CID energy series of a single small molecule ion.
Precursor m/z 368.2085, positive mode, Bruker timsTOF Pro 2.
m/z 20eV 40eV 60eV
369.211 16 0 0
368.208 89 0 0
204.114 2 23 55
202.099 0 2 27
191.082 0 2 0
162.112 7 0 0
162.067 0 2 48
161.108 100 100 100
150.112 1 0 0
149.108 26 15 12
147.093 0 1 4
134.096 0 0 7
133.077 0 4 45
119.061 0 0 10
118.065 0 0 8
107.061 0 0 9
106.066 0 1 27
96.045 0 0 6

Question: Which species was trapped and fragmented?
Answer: [M+H]+
Question: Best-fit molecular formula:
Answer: C20H25N5O2
Question: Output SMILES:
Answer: c1nc(N2CCCC2)ccc1CNC(=O)N1CCC(Oc2cccnc2)C1
